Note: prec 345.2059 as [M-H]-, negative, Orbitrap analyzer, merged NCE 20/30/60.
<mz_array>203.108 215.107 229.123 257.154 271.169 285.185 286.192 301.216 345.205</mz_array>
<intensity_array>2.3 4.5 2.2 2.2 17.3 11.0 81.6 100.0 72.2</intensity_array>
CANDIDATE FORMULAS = C22H31FS (+0.4 ppm), C9H28ClFN10O (+3.4 ppm), C19H29F3O2 (+3.5 ppm), C21H30O4 (-3.6 ppm); 12 CHNOPSFCl formulas within 5 ppm
FORMULA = C21H30O4
NP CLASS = Terpenoids > Diterpenoids
GROUPS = ester, phenol, methoxy, benzene ring
NAME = Methyl Carnosate
SMILES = COC(=O)C12CCCC(C)(C)C1CCc1cc(C(C)C)c(O)c(O)c12
MAIN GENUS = Salvia
